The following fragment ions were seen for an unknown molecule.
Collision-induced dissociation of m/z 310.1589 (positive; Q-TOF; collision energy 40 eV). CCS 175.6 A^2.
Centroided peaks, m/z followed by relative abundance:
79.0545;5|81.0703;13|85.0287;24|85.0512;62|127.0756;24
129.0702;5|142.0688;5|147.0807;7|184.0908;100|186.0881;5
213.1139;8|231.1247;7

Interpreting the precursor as [M+H]+ gives M = 310.1589 - 1.0073, i.e. 309.1516 Da.
Of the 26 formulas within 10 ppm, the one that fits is C15H23N3O2S (+1.7 ppm, RDBE 6).
My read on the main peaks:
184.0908 C8H14N3S+, loss of C7H10O2
127.0756 C7H11O2+, loss of C8H13N3S
85.0512 C4H7NO+, loss of C11H17N2OS
85.0287 C4H5O2+, loss of C11H19N3S
81.0703 C6H9+, loss of C9H15N3O2S
79.0545 C6H7+, loss of C9H17N3O2S
Pieces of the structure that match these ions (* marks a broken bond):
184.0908 *Nc1nnc(C2CCCCC2)s1
127.0756 *C(=O)CCC1CCCO1
81.0703 *C1CCCCC1
Verdict: O=C(CCC1CCCO1)Nc1nnc(C2CCCCC2)s1 (formula C15H23N3O2S).
This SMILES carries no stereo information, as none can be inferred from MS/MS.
